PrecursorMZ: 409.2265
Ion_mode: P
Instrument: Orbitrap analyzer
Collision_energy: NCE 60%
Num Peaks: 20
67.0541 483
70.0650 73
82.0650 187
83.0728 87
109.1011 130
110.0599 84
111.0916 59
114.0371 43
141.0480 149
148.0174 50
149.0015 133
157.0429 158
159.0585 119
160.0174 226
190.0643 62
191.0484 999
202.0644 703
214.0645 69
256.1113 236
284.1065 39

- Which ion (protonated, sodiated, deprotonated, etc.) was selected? [M+H]+
- The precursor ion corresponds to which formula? C20H33N4O3S+
- What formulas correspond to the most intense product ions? 256.1113 C11H18N3O2S+, 202.0644 C7H12N3O2S+, 191.0484 C6H11N2O3S+, 160.0174 C4H6N3O2S+, 157.0429 C6H9N2OS+, 109.1011 C8H13+, 82.0650 C5H8N+, 67.0541 C5H7+
- Assign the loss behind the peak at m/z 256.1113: C9H15NO
- Give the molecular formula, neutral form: C20H32N4O3S
- Compound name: N-[2-(CYCLOHEX-1-EN-1-YL)ETHYL]-1-{[1-(PROPAN-2-YL)-1H-IMIDAZOL-4-YL]SULFONYL}PIPERIDINE-4-CARBOXAMIDE
- What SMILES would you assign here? CC(C)n1cnc(S(=O)(=O)N2CCC(C(=O)NCCC3=CCCCC3)CC2)c1
